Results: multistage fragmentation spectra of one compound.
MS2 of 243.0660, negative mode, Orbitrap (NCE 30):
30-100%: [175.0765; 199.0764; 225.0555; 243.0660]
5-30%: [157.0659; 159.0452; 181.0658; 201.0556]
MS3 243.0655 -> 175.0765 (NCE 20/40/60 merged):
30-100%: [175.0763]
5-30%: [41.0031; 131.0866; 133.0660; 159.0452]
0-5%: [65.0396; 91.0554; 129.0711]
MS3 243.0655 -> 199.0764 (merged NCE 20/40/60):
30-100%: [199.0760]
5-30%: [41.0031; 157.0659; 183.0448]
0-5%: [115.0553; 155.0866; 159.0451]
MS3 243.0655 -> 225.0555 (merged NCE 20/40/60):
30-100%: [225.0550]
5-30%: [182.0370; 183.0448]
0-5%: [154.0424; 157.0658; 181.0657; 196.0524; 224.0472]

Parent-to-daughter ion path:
C14H11O4- -(CO2)-> C13H11O2-
C14H11O4- -(H2O)-> C14H9O3-
Adduct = [M-H]-
Formula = C14H12O4
Smiles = c1c(O)ccc(C=Cc2cc(O)cc(O)c2)c1O
Name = Oxyresveratrol
